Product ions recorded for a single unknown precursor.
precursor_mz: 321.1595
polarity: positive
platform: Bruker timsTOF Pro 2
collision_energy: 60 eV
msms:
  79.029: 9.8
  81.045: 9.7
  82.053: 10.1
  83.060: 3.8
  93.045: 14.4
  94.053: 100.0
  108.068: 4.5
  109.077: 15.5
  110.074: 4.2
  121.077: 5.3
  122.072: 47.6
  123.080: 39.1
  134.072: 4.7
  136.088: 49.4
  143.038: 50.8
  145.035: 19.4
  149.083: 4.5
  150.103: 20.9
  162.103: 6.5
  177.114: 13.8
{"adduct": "[M+H]+", "neutral_mass": "320.1516", "precursor_ion": "C15H22ClN6+", "fragments": "143.038 C6H8ClN2+; 136.088 C7H10N3+; 123.080 C6H9N3+; 122.072 C6H8N3+; 94.053 C5H6N2+", "formula": "C15H21ClN6", "rdbe": "8", "groups": "tertiary amine, aniline nitrogen, piperazine, pyrazole, pyrimidine, aryl chloride", "smiles": "Cc1nccc(N2CCN(Cc3c(Cl)c(C)nn3C)CC2)n1"}
